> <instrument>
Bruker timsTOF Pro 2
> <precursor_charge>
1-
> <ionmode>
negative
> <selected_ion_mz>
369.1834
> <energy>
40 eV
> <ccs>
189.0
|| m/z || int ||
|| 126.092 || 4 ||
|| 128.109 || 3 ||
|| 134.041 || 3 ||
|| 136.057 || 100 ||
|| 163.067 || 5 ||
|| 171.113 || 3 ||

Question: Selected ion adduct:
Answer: [M+HCOO]-
Question: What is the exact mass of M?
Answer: 324.1849
Question: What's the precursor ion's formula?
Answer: C18H26FN2O5-
Question: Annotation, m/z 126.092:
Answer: C7H12NO-
Question: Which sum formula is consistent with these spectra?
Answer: C17H25FN2O3
Question: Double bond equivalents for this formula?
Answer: 6
Question: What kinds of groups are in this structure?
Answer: alcohol, methoxy, urea, benzene ring, aryl fluoride
Question: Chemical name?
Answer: 1-[2-(4-fluorophenyl)-2-methoxyethyl]-3-[2-(hydroxymethyl)cyclohexyl]urea
Question: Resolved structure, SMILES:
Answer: COC(CNC(=O)NC1CCCCC1CO)c1ccc(F)cc1
